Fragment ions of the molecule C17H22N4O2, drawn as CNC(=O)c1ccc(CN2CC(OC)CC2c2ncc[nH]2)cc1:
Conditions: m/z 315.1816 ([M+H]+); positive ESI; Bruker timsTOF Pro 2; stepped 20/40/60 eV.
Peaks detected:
strong (>30%): 120.0812 148.0761 247.1447
medium (5-30%): 215.1182 315.1819
weak (<5%): 69.0450 107.0494 118.0415
